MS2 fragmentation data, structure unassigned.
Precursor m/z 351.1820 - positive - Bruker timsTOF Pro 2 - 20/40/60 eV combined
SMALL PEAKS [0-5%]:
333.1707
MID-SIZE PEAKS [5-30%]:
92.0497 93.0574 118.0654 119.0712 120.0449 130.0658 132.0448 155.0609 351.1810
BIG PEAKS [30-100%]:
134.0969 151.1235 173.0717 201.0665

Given [M+H]+, one obtains M = 351.1820 - 1.0073 = 350.1747 Da.
47 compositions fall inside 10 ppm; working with C20H22N4O2 (+1.3 ppm; RDBE 12).
MS2 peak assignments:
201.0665 C11H9N2O2+, loss of C9H14N2
173.0717 C10H9N2O+, loss of C10H14N2O
151.1235 C9H15N2+, loss of C11H8N2O2
134.0969 C9H12N+, loss of C11H11N3O2
132.0448 C8H6NO+, loss of C12H17N3O
93.0574 C6H7N+, loss of C14H16N3O2
92.0497 C6H6N+, loss of C14H17N3O2
Hence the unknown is CCCC(NC(=O)CCc1nc2ccccc2c(=O)[nH]1)c1ccccn1, corresponding to C20H22N4O2.
